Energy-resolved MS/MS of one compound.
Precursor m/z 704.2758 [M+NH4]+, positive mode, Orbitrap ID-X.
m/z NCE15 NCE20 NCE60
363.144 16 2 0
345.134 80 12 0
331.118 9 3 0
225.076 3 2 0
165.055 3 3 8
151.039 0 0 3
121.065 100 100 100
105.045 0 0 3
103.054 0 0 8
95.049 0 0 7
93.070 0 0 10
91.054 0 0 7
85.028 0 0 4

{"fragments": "363.144 C19H23O7+, 345.134 C19H21O6+, 121.065 C8H9O+", "formula": "C31H42O17", "class": "Prenol lipids / Terpene glycosides", "name": "Excelside b", "smiles": "CC=C1C(OC2OC(COC3OC(CO)C(O)C(O)C3O)C(O)C(O)C2O)OC=C(C(=O)OC)C1CC(=O)OCCc1ccc(O)cc1", "main_family": "Oleaceae"}
